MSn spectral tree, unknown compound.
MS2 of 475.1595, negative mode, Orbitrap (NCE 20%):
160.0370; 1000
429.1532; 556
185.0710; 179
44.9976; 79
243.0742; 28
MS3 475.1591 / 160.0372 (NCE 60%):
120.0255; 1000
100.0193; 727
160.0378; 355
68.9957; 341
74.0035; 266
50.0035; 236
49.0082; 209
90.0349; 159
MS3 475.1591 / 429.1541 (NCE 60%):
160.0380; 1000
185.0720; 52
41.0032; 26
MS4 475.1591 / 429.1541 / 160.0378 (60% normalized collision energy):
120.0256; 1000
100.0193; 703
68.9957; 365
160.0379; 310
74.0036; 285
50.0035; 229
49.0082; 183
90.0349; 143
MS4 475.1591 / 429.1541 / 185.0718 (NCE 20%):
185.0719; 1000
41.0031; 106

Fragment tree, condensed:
C23H22F3N4O4-, minus C16H17N3O4 gives C7H5F3N-
C23H22F3N4O4-, minus CH2O2 gives C22H20F3N4O2-, minus C15H15N3O2 gives C7H5F3N-
C23H22F3N4O4-, minus CH2O2 gives C22H20F3N4O2-, minus C11H11F3N2O gives C11H9N2O-
Question: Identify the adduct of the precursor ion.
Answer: [M+HCOO]-
Question: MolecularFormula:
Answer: C22H21F3N4O2
Question: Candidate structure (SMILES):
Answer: Cc1ccc(-c2ccc(=O)n(CCCNC(=O)Nc3cccc(C(F)(F)F)c3)n2)cc1
